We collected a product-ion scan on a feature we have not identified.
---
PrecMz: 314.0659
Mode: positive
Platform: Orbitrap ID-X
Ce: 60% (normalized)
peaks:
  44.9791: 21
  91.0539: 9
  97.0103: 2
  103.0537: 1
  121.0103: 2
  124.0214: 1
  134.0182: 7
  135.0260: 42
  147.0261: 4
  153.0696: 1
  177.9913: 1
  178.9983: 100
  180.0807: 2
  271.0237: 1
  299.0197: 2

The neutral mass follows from [M+H]+ as 314.0659 - 1.0073 = 313.0586 Da.
Accurate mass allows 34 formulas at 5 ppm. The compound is C17H15NOS2 (-2.8 ppm, 11 rings plus double bonds).
Breaking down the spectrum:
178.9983 C9H7S2+, loss of C8H9NO
91.0539 C7H7+, loss of C10H9NOS2
Structural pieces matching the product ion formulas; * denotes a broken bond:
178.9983 *C(c1ccsc1)c1cccs1
91.0539 *c1ccccc1C
Final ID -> Cc1ccccc1C(=O)NC(c1ccsc1)c1cccs1 | C17H15NOS2
